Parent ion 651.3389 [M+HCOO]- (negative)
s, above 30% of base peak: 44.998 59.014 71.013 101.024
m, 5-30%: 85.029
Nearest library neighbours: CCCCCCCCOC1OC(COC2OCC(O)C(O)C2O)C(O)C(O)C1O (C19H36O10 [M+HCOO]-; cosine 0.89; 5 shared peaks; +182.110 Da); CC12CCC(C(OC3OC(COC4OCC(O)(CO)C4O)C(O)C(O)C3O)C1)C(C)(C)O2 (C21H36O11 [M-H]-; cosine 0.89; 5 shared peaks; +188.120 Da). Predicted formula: C33H50O10. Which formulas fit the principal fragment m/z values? 101.024 C4H5O3-, 85.029 C4H5O2-, 71.013 C3H3O2-, 59.014 C2H3O2-, 44.998 CHO2-. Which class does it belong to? Lipids and lipid-like molecules > Steroids and steroid derivatives > Steroidal glycosides. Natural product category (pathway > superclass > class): Terpenoids > Steroids > Ergostane steroids. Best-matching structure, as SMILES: C=C(CCC1=C(C)C2C(CC3C4CC=C5CC(O)CC(O)C5(C)C4C(O)CC32C)O1)COC1OC(CO)C(O)C(O)C1O. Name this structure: (1beta,3beta,9xi,11alpha,14xi)-1,3,11-Trihydroxyfurosta-5,20(22),25-trien-27-yl beta-D-glucopyranoside. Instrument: Orbitrap ID-X. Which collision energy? NCE 60%.
